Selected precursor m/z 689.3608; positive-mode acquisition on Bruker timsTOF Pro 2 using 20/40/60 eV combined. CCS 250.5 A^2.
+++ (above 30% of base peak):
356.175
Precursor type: [2M+Na]+. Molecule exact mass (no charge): 333.1853. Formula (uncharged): C18H24FN3O2. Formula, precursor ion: C36H48F2N6NaO4+. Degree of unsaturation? 8.
